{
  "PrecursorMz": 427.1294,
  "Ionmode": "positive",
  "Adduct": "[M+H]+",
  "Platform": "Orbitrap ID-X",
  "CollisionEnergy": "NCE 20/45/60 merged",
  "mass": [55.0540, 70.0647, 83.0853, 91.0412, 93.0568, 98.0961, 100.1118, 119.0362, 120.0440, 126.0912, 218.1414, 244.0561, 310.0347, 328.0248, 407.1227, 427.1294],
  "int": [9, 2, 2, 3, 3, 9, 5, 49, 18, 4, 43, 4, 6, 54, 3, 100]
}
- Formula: C20H21F3N2O3S
- Please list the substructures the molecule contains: amide; aniline nitrogen; sulfonamide; benzene ring; trifluoromethyl
- What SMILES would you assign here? FC(F)(F)c1cccc(S(=O)(=O)Nc2ccc(C(=O)N3CCCCCC3)cc2)c1
